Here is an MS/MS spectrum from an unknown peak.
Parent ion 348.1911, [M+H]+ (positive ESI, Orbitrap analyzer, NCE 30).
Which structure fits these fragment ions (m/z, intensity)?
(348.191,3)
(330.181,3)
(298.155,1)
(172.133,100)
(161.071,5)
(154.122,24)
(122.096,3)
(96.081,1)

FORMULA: C18H25N3O4
SMILES: COCC1(O)CCN(C(C)C(=O)N2CC(=O)Nc3ccccc32)CC1
